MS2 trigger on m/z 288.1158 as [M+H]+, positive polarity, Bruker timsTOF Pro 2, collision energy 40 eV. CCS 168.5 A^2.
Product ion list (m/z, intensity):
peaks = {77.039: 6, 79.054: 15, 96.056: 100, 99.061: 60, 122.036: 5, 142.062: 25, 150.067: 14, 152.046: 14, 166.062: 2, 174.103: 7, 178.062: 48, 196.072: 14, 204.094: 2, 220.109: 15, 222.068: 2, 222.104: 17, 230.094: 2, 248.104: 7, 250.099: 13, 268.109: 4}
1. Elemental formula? C12H15F2N3O3
2. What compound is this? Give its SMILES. O=C(O)Cn1ccc(NC(=O)C2CCC(F)(F)CC2)n1
